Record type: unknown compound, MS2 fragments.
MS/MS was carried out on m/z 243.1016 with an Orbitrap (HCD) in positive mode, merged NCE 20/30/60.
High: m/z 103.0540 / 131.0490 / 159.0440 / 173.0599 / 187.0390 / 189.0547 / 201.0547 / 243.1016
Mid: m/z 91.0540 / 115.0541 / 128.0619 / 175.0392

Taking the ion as [M+H-H2O]+, the neutral mass is 243.1016 + 17.0033 = 260.1049 Da.
5 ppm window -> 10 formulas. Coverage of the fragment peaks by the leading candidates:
C15H16O4 +0.1 ppm, 100%
C6H18FN4O4P -0.3 ppm, 97%
C8H16N6O2S -2.5 ppm, 73%
Highest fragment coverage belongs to C15H16O4, which deviates by +0.1 ppm and has RDBE 8.
The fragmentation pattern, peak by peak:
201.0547 C12H9O3+, loss of C3H6
189.0547 C11H9O3+, loss of C4H6
187.0390 C11H7O3+, loss of C4H8
175.0392 C10H7O3+, loss of isoprene (C5H8)
173.0599 C11H9O2+, loss of C4H6O
159.0440 C10H7O2+, loss of C5H8O
131.0490 C9H7O+, loss of C6H8O2
115.0541 C9H7+, loss of C6H8O3
103.0540 C8H7+, loss of C7H8O3
Bond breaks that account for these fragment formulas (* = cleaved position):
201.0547 *C(*)Cc1c(OC)ccc2ccc(=O)oc12
189.0547 *Cc1c(OC)ccc2ccc(=O)oc12
187.0390 *Cc1c(OC)ccc2ccc(=O)oc12
175.0392 *c1c(OC)ccc2ccc(=O)oc12
Natural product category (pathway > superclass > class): Shikimates and Phenylpropanoids / Coumarins
The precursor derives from Auraptenol (C15H16O4), SMILES C=C(C)C(O)Cc1c(OC)ccc2ccc(=O)oc12.
Isomers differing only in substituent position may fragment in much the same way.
